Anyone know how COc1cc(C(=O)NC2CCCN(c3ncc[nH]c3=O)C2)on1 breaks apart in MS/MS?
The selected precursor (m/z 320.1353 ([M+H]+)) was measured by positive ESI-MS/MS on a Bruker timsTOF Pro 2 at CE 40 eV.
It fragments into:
209.093 : 9 C10H13N2O3+ | 178.098 : 100 C9H12N3O+ | 161.072 : 7 C9H9N2O+ | 150.067 : 90 C7H8N3O+ | 149.072 : 6 C8H9N2O+ | 137.072 : 9 C7H9N2O+ | 136.051 : 6 C6H6N3O+ | 126.019 : 27 C5H4NO3+ | 124.051 : 64 C5H6N3O+ | 123.056 : 3 C6H7N2O+ | 122.071 : 3 C6H8N3+ | 112.051 : 8 C4H6N3O+ | 109.040 : 3 C5H5N2O+ | 98.024 : 3 C4H4NO2+ | 97.040 : 9 C4H5N2O+ | 69.045 : 3 C3H5N2+
Collision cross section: 173.8
